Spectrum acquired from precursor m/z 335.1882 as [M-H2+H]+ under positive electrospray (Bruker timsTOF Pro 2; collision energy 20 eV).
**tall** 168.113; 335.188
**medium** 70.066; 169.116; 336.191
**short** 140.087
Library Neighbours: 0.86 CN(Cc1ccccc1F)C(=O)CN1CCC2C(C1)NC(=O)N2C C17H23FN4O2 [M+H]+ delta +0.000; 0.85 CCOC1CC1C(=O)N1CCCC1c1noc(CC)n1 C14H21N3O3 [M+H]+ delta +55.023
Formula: C20H24N4O
Groups: amide; benzene ring; pyridine; imidazole
Smiles: Cc1ccc2nc(C)c(C(=O)NCC(C)Cn3ccnc3C)cc2c1
